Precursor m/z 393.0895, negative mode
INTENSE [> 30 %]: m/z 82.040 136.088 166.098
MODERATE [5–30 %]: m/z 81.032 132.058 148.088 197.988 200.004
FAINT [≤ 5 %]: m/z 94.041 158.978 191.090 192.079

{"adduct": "[M-H]-", "formula": "C18H20Cl2N4O2", "precursor_ion": "C18H19Cl2N4O2-", "fragments": "200.004 C9H8Cl2N-; 166.098 C8H12N3O-; 148.088 C8H10N3-; 136.088 C7H10N3-; 82.040 C3H4N3-", "smiles": "O=C(Nc1ccnn1CC1CCOC1)N1CCc2cc(Cl)cc(Cl)c2C1", "instrument": "Bruker timsTOF Pro 2", "collision_energy": "40 eV", "ccs": "191.6"}
